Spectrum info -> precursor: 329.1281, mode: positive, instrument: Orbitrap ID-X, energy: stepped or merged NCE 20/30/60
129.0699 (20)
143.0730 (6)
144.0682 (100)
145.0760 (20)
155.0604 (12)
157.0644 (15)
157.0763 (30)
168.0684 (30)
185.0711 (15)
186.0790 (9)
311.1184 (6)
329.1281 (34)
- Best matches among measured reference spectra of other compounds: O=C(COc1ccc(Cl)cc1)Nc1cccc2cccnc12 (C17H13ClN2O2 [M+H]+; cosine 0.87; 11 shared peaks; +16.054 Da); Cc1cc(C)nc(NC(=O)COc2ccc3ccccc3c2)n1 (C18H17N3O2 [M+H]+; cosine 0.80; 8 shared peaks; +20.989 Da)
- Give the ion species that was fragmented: [M+H]+
- Calc. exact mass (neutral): 328.1212
- Formula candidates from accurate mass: C21H16N2O2 (-1.1 ppm), C14H21F4O2P (-2.2 ppm), C16H16F4N2O (+2.9 ppm), C18H17FN2O3 (-4.6 ppm); 32 CHNOPSFCl formulas within 5 ppm
- Formula: C21H16N2O2
- Determine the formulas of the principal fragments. 168.0684 C11H8N2+, 157.0763 C10H9N2+, 145.0760 C9H9N2+, 144.0682 C9H8N2+, 129.0699 C10H9+
- SMILES: O=C(COc1cccc2ccccc12)Nc1cccc2cccnc12
